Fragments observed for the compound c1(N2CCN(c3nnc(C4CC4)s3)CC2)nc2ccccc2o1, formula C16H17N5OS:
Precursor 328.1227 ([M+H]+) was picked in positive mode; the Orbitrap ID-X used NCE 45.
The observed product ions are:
>30%: m/z 168.059 / 161.071 / 194.075
5-30%: m/z 68.049 / 328.123 / 125.017 / 187.087 / 102.025 / 109.076 / 100.021 / 83.060 / 74.006
